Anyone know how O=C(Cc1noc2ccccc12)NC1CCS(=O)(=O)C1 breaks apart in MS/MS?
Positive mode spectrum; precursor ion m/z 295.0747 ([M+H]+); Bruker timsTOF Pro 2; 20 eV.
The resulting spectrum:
{295.0749, 64.3}, {277.0646, 12.9}, {229.0961, 2.3}, {160.0399, 100.0}, {159.0558, 25.0}, {136.0430, 35.2}, {132.0450, 53.2}, {119.0164, 2.3}
Ion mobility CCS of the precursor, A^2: 166.0
